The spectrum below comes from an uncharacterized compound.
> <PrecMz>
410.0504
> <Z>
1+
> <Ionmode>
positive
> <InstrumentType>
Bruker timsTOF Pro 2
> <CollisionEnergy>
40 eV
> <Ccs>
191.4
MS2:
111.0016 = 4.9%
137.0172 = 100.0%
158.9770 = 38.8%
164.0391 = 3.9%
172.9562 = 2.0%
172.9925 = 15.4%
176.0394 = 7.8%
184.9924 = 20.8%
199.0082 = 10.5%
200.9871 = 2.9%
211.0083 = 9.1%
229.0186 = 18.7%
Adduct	[M+H]+
Neutral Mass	409.0419
Fragments	229.0186 C11H11Cl2O+, 211.0083 C11H9Cl2+, 199.0082 C10H9Cl2+, 184.9924 C9H7Cl2+, 176.0394 C11H9Cl+, 172.9925 C8H7Cl2+, 158.9770 C7H5Cl2+, 137.0172 C6H5N2S+
Formula	C18H17Cl2N3O2S
Smiles	O=C(NCc1cn2ccsc2n1)C1(c2ccc(Cl)cc2Cl)CCOCC1
Name	4-(2,4-dichlorophenyl)-N-({imidazo[2,1-b][1,3]thiazol-6-yl}methyl)oxane-4-carboxamide
